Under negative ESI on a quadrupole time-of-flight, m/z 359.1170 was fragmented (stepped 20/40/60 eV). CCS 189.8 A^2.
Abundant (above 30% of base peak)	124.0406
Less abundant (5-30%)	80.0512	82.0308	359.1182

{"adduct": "[M-H]-", "formula": "C19H21ClN2O3", "groups": "amide, benzene ring, pyridine, aryl chloride", "smiles": "C1CC1C(NC(=O)CCn1c(C)cc(O)cc1=O)c1ccc(Cl)cc1"}
